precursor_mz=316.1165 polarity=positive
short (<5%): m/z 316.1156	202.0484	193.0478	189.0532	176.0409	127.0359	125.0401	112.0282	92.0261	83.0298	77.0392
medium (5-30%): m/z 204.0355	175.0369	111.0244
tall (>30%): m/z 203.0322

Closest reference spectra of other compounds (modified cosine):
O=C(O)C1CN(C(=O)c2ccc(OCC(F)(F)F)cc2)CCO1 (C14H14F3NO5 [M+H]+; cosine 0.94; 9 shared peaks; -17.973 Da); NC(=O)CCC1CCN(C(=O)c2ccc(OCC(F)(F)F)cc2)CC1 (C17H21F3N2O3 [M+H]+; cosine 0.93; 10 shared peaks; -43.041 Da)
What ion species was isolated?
[M+H]+
Formula:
C15H16F3NO3
double_bond_equivalents:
7
What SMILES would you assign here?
O=C(c1cccc(OCC(F)(F)F)c1)N1CC2(CCOC2)C1
Which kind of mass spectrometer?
Bruker timsTOF Pro 2
CE:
40 eV
CCS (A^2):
173.1
